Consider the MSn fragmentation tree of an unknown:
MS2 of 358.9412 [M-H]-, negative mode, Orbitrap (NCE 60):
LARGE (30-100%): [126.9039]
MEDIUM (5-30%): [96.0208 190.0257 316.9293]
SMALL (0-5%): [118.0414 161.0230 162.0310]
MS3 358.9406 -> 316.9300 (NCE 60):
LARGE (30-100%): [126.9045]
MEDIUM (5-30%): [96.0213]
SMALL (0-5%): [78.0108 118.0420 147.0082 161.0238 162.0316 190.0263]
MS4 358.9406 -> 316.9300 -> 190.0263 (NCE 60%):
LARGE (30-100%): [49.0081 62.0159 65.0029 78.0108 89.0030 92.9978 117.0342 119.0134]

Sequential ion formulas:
C12H8IO5- -(C2H2O)-> C10H6IO4- -(I)-> C10H6O4-
Q: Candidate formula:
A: C12H9IO5
Q: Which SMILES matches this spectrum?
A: CC(=O)Oc1cc(O)c(I)c2oc(C)cc(=O)c12
